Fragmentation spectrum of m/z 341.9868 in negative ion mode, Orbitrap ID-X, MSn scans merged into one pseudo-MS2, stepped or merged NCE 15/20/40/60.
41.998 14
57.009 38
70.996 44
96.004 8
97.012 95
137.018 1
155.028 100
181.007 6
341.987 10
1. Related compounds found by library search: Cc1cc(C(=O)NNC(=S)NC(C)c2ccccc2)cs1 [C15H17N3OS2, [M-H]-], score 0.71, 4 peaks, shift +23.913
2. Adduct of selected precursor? [M-H]-
3. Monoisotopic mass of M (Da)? 342.9949
4. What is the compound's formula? C13H11Cl2N3O2S
5. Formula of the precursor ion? C13H10Cl2N3O2S-
6. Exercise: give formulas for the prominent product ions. 155.028 C6H7N2OS-, 97.012 C5H5S-, 96.004 C5H4S-, 57.009 CHN2O-, 41.998 CNO-
7. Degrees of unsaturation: 9
8. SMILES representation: Cc1ccsc1C(=O)NNC(=O)Nc1ccc(Cl)c(Cl)c1
9. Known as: N-(3,4-dichlorophenyl)-2-[(3-methylthien-2-yl)carbonyl]hydrazinecarboxamide
